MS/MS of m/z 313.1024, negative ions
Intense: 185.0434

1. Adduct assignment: [M-H]-
2. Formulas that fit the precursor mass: C12H13F3N6O (-2.0 ppm), C17H18N2O2S (+2.5 ppm), C16H20ClFO3 (+3.7 ppm), C10H18F3N4O2P (-7.2 ppm); 52 CHNOPSFCl formulas within 10 ppm
3. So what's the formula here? C17H18N2O2S
4. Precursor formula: C17H17N2O2S-
5. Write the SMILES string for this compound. CC(=O)NCCNC(=O)c1cc2c(s1)-c1ccccc1CC2
6. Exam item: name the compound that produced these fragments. N-[2-({4H,5H-naphtho[1,2-b]thiophen-2-yl}formamido)ethyl]acetamide
7. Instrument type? Bruker timsTOF Pro 2
8. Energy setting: 40 eV
9. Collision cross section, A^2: 182.1
